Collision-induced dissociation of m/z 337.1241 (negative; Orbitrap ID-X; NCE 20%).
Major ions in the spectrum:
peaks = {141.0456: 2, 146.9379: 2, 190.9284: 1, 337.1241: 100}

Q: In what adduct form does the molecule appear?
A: [M-H]-
Q: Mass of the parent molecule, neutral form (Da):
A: 338.1314
Q: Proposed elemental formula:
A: C17H18N6S
Q: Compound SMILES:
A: c1ccc2[nH]c(-c3nn4c(CN5CCCCC5)nnc4s3)cc2c1
